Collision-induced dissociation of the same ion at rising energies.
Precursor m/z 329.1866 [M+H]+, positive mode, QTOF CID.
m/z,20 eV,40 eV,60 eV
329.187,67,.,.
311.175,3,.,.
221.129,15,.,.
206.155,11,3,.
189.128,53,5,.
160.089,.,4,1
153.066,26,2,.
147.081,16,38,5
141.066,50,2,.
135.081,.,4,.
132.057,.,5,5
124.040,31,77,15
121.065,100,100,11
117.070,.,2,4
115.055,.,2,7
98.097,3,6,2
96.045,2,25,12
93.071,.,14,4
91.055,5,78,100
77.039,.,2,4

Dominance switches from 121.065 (C8H9O+) to 91.055 (C7H7+) across the collision energy range.
{"fragments": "221.129 C12H17N2O2+, 206.155 C13H20NO+, 189.128 C13H17O+, 153.066 C7H9N2O2+, 147.081 C10H11O+, 141.066 C6H9N2O2+, 124.040 C6H6NO2+, 121.065 C8H9O+", "formula": "C19H24N2O3", "smiles": "COc1ccccc1C1CCC(C)CN1C(=O)Cc1cc(C)on1"}
